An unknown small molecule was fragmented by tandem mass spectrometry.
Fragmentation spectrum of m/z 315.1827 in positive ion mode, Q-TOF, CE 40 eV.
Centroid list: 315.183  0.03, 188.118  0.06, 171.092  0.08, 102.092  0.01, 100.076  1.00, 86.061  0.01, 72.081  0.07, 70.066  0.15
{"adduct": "[M+H]+", "formula": "C17H22N4O2", "smiles": "CN1CCOC(C(=O)N2CCC(C#N)(c3ccccn3)CC2)C1"}
